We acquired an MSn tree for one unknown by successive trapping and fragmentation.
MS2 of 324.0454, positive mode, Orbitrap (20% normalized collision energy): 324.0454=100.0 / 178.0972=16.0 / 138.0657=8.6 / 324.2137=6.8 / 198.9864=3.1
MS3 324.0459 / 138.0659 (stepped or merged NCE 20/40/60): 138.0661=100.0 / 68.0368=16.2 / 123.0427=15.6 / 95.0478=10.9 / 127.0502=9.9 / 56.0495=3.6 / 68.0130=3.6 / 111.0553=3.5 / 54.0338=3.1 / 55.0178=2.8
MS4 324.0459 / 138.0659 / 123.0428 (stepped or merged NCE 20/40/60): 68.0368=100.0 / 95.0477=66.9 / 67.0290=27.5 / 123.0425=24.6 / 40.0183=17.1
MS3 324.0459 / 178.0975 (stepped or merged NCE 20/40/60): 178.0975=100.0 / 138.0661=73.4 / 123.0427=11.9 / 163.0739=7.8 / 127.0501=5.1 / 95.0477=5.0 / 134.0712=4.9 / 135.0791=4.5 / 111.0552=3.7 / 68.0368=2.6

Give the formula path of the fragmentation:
C12H15BrN5O+, minus C6H7BrN2 gives C6H8N3O+, minus CH3 gives C5H5N3O+
C12H15BrN5O+, minus C3H3BrN2 gives C9H12N3O+
Precursor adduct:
[M+H]+
Provide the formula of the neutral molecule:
C12H14BrN5O
Any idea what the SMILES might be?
COc1cnc(N2CC(Cn3cc(Br)cn3)C2)nc1
What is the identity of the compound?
2-{3-[(4-bromo-1H-pyrazol-1-yl)methyl]azetidin-1-yl}-5-methoxypyrimidine
